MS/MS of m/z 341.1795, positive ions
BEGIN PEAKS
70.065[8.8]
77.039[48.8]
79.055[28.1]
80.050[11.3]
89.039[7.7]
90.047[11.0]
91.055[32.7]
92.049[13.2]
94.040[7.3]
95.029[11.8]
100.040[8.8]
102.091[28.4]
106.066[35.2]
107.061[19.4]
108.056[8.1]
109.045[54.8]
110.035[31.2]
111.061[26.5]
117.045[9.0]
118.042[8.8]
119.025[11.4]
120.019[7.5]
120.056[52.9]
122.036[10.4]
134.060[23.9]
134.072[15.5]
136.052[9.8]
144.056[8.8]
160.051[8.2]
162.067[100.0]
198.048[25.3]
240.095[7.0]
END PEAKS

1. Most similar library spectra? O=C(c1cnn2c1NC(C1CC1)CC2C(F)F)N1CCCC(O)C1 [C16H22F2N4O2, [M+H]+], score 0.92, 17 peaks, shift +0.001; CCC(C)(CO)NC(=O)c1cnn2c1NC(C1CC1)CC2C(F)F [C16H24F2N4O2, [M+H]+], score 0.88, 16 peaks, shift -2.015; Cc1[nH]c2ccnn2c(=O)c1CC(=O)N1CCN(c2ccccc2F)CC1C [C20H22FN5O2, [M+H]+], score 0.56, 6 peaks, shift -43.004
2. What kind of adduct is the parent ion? [M+H]+
3. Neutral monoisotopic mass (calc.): 340.1711
4. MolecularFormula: C16H22F2N4O2
5. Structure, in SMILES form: COC1CCN(C(=O)c2cnn3c2NC(C2CC2)CC3C(F)F)C1
6. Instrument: Bruker timsTOF Pro 2
7. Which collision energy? 60 eV
8. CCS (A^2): 179.8
